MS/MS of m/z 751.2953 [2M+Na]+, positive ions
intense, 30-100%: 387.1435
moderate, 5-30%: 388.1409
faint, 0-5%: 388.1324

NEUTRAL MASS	364.1535
FORMULA	C20H20N4O3
FRAGMENTS	387.1435 C20H20N4NaO3+
INSTRUMENT	Bruker timsTOF Pro 2
COLLISION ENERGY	20 eV
CCS	268.1
